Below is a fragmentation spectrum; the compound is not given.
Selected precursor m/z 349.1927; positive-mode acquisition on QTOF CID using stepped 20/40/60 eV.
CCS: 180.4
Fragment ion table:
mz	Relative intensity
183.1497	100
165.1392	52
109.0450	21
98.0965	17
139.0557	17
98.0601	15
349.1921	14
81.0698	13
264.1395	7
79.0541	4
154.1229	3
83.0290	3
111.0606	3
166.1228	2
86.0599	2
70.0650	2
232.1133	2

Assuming [M+H]+, subtracting the adduct gives 349.1927 - 1.0073 = 348.1854 Da for the neutral.
formula_candidates=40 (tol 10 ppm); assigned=C19H25FN2O3; error=+1.4 ppm; rdbe=8
Interpretation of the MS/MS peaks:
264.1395 C15H19FNO2+, loss of C4H7NO
183.1497 C10H19N2O+, loss of C9H7FO2
165.1392 C10H17N2+, loss of C9H9FO3
139.0557 C8H8FO+, loss of C11H18N2O2
109.0450 C7H6F+, loss of C12H20N2O3; fluorobenzyl
98.0965 C6H12N+, loss of C13H14FNO3
98.0601 C5H8NO+, loss of C14H18FNO2
81.0698 C6H9+, loss of C13H17FN2O3
79.0541 C6H7+, loss of C13H19FN2O3
Matched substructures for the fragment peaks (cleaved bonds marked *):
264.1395 *CC1CCCCN1C(=O)Cc1cc(F)ccc1OC
183.1497 *N1CCCCC1CN1CCCC1=O
139.0557 *Cc1cc(F)ccc1OC
109.0450 *Cc1cc(F)ccc1*
The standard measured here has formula C19H25FN2O3 and structure COc1ccc(F)cc1CC(=O)N1CCCCC1CN1CCCC1=O.
